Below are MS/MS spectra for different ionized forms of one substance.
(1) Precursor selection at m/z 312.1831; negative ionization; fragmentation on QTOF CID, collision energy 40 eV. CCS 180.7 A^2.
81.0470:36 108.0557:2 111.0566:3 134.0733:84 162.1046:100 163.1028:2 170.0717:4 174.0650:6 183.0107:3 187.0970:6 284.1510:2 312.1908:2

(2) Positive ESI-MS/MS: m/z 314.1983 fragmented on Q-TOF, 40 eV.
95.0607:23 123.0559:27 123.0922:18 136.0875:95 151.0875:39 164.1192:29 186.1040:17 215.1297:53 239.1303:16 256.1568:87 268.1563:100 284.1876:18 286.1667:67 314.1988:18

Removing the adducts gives 313.1904 from 312.1831 as [M-H]-; 313.1910 from 314.1983 as [M+H]+.
formula	C17H23N5O
fragments	from the [M+H]+ precursor, 286.1667 C15H20N5O+, 268.1563 C15H18N5+, 256.1568 C14H18N5+, 151.0875 C8H11N2O+, 136.0875 C7H10N3+
name	2-cyclobutyl-6-methyl-N-[(2S,3S)-2-(1-methyl-1H-pyrazol-5-yl)oxolan-3-yl]pyrimidin-4-amine
smiles	Cc1cc(NC2CCOC2c2ccnn2C)nc(C2CCC2)n1
